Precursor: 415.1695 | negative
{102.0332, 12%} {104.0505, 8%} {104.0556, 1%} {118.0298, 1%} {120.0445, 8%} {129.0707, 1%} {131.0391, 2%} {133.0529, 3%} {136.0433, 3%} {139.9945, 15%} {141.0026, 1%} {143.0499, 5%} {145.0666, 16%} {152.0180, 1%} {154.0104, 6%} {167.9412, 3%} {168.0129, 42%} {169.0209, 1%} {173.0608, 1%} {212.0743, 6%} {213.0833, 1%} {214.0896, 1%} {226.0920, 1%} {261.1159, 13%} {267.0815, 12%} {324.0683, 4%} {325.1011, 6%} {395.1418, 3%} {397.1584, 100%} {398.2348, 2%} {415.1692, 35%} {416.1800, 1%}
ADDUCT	[M-H]-
CANDIDATE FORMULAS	C22H28N2O4S (-0.5 ppm), C15H31ClFN4O4P (+3.0 ppm), C19H29F5O2S (-9.8 ppm), C18H32Cl2F2N2O2 (-9.9 ppm); 137 CHNOPSFCl formulas within 10 ppm
FORMULA	C22H28N2O4S
NEUTRAL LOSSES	H2O (water) to 397.1584
SMILES	CCN(CC)S(=O)(=O)c1ccc(CNC(=O)C2(O)CCc3ccccc3C2)cc1
INSTRUMENT	Bruker timsTOF Pro 2
COLLISION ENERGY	stepped 20/40/60 eV
CCS	210.8
